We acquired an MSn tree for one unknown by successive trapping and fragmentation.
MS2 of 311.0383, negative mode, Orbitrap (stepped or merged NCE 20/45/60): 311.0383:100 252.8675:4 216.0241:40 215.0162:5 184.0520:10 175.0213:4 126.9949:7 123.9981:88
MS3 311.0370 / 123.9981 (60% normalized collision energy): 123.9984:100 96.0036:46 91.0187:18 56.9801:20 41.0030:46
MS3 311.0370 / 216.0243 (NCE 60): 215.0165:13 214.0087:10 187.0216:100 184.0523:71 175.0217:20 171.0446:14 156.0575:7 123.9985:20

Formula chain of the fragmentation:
C17H11O4S-, minus C11H7O3 gives C6H4OS-
C17H11O4S-, minus C5H3O2 gives C12H8O2S-
Question: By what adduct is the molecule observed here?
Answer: [M-H]-
Question: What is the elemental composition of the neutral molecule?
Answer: C17H12O4S
Question: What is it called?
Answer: 4-[(4-hydroxyphenyl)sulfanyl]phenyl 2-furoate
Question: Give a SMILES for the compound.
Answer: O=C(Oc1ccc(Sc2ccc(O)cc2)cc1)c1ccco1
